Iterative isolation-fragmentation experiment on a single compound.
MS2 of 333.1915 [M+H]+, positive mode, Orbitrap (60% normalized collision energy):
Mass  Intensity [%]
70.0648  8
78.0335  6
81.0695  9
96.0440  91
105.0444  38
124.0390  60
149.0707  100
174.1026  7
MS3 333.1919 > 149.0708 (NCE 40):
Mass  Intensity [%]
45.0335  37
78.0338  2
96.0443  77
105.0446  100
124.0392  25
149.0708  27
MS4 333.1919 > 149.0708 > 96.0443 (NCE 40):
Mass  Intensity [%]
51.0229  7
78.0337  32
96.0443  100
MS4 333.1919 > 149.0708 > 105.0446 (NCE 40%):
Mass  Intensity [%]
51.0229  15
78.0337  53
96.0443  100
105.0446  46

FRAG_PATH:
C17H25N4O3+ -(C9H16N2O2)-> C8H9N2O+ -(C3H3N)-> C5H6NO+
C17H25N4O3+ -(C9H16N2O2)-> C8H9N2O+ -(C2H4O)-> C6H5N2+
formula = C17H24N4O3
smiles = O=C(NC1CCC(O)CC1)N1CCN(C(=O)c2ccccn2)CC1
